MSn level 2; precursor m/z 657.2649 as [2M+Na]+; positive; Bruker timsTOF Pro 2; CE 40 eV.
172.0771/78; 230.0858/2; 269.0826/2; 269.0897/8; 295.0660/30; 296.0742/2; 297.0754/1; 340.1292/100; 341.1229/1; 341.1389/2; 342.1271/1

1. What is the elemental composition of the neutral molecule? C16H19N3O4
2. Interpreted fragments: 269.0897 C13H14N2NaO3+, 172.0771 C11H10NO+
3. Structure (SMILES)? CCNC(=O)NC(=O)COC(=O)c1ccc(N2CC=CC2)cc1
